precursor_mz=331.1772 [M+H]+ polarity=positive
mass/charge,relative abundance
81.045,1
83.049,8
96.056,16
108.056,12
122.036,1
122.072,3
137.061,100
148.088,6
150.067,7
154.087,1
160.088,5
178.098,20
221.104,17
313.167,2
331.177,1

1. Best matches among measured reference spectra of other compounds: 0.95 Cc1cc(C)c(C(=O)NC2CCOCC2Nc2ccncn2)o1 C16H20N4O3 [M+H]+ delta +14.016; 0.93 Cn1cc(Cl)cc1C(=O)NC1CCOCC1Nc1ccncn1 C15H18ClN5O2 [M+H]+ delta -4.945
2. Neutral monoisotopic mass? 330.1692
3. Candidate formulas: C17H22N4O3 (+2.2 ppm), C13H26F3N2O2P (+4.6 ppm), C12H23ClN8O (+4.8 ppm), C15H21F3N4O (+9.6 ppm); 39 CHNOPSFCl formulas within 10 ppm
4. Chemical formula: C17H22N4O3
5. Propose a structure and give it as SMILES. CCc1cc(C)c(C(=O)NC2CCOCC2Nc2ccncn2)o1
6. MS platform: Bruker timsTOF Pro 2
7. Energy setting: 40 eV
8. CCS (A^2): 187.1
